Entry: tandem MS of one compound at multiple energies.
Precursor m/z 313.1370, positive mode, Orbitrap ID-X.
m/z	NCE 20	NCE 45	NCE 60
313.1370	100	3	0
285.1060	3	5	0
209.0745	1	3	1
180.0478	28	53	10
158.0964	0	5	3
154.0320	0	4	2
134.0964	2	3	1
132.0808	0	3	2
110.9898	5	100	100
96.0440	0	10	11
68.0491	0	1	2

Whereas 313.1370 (C18H21N2OS+) is the most intense fragment under gentle conditions, 110.9898 (C5H3OS+) prevails under harsh ones.
adduct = [M+H]+
fragments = 180.0478 C9H10NOS+, 110.9898 C5H3OS+, 96.0440 C5H6NO+
formula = C18H20N2OS
smiles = O=C(c1ccsc1)N1CCC(N2CCc3ccccc3C2)C1
